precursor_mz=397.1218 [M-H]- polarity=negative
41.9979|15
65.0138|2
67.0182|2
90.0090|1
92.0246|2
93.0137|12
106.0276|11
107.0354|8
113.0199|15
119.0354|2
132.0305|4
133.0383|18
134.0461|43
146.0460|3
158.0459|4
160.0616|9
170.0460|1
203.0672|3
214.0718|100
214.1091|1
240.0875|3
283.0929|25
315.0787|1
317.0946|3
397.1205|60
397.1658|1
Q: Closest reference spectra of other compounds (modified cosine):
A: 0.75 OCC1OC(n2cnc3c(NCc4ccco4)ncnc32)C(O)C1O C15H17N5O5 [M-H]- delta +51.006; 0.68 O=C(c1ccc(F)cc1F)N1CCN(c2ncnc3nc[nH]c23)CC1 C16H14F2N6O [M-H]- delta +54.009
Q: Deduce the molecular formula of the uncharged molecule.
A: C19H16F2N6O2
Q: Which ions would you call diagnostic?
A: 41.9979 = cyanate
Q: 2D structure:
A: n1cnc2c(cnn2CCNC(=O)c2ccc(F)cc2F)c1NCc1ccco1
Q: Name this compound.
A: 2,4-difluoro-N-(2-(4-((furan-2-ylmethyl)amino)-1H-pyrazolo(3,4-d)pyrimidin-1-yl)ethyl)benzamide
Q: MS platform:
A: Orbitrap ID-X
Q: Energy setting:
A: NCE 20/30/45/60 merged
